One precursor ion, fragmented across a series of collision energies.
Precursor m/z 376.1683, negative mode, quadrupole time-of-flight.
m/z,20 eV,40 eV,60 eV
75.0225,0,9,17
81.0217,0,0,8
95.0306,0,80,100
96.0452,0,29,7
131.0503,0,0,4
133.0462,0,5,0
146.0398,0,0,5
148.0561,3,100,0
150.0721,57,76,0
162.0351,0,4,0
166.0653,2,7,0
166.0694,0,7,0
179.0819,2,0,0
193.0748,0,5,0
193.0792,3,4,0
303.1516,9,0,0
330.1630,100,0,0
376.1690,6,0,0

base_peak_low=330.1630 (C18H21FN3O2-); base_peak_high=95.0306 (C6H4F-)
Adduct: [M+HCOO]-
Formula: C18H22FN3O2
Smiles: CCC(NC(=O)NC1CC1c1cccc(F)c1)c1c(C)noc1C
